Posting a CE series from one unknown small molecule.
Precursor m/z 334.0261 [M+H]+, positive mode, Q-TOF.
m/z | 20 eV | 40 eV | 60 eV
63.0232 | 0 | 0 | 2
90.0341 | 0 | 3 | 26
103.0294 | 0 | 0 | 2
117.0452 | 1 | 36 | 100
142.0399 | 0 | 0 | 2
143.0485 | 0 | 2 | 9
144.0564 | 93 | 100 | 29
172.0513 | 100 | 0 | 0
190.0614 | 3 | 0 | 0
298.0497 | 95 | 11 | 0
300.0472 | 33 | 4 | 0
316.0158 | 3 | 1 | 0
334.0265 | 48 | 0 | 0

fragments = 298.0497 C14H9ClN5O+; 172.0513 C9H6N3O+; 144.0564 C8H6N3+; 90.0341 C6H4N+
formula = C14H9Cl2N5O
smiles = O=C(Nc1cncc(Cl)c1Cl)c1cccc(-n2cccn2)n1
